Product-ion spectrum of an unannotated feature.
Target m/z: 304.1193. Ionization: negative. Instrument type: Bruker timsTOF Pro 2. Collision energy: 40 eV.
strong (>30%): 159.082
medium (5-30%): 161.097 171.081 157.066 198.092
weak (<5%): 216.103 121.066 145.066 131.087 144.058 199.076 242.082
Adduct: [M-H]-
Neutral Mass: 305.1263
Formula: C16H19NO5
Rdbe: 8
Name: (2S,3R)-3-hydroxy-2-[(3,4,7-trimethyl-1-benzofuran-2-yl)formamido]butanoic acid
Smiles: Cc1ccc(C)c2c(C)c(C(=O)NC(C(=O)O)C(C)O)oc12
